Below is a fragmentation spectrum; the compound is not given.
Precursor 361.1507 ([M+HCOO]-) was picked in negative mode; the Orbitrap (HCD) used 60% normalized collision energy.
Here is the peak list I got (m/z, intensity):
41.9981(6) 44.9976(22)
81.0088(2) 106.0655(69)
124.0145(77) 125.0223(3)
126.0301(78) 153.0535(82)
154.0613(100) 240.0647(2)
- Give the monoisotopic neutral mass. 316.1535
- Formula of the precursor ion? C17H21N4O5-
- Interpreted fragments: 154.0613 C6H8N3O2-, 153.0535 C6H7N3O2-, 106.0655 C7H8N-, 41.9981 CNO-
- What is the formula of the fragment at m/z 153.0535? C6H7N3O2-
- Which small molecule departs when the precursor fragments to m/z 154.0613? C11H13NO3
- Characteristic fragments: 41.9981 = cyanate
- Identify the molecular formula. C16H20N4O3
- double_bond_equivalents: 9
- Substructures: urea, benzene ring, pyrimidine
- Suggested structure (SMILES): n1cc(NC(=O)Nc2ccccc2C)c(OCC)nc1OCC
